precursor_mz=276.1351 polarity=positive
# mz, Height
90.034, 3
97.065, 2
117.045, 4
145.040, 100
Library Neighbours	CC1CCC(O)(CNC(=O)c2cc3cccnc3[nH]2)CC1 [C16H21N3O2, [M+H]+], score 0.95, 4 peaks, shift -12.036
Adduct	[M+H]+
Formula	C14H17N3O3
Fragments	145.040 C8H5N2O+; 117.045 C7H5N2+
Smiles	N(C(=O)c1n[nH]c2ccccc12)C1(CO)CCOCC1
Instrument	Bruker timsTOF Pro 2
Collision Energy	40 eV
